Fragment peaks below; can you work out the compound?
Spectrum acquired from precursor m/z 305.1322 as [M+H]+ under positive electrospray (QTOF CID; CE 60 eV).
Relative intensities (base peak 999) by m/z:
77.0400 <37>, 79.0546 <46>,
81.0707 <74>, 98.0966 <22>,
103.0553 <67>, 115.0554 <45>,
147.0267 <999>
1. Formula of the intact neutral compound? C16H20N2O2S
2. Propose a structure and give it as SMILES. O=C(NCc1cc2ccccc2s1)NCC1CCCC1O
